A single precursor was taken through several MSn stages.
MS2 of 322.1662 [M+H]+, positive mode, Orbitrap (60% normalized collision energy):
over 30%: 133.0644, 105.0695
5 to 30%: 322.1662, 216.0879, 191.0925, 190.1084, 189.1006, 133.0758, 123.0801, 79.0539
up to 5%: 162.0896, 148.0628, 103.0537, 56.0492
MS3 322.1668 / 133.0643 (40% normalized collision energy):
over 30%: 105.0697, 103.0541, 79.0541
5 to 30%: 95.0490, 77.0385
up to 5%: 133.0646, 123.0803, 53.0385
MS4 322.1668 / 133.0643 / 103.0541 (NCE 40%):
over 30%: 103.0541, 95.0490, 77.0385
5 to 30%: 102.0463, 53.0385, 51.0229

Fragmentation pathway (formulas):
C18H20N5O+, minus C9H11N5 gives C9H9O+, minus CH2O gives C8H7+
1. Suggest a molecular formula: C18H19N5O
2. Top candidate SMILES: Cc1ccc(C)c(C(=O)Nc2cnc(-n3nc(C)cc3C)nc2)c1
